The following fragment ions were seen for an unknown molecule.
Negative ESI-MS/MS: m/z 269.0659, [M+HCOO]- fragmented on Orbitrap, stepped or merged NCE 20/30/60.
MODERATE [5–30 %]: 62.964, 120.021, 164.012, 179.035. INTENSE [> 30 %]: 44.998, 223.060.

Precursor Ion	C12H13O7-
Fragments	223.060 C11H11O5-; 179.035 C9H7O4-; 44.998 CHO2-
Formula	C11H12O5
Class	2-benzopyrans
Smiles	COc1cc(O)c2c(c1)C(O)C(C)OC2=O
